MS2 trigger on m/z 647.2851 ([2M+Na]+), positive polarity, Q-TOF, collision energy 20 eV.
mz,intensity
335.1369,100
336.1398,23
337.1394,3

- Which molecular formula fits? C18H20N2O3
- Major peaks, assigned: 335.1369 C18H20N2NaO3+
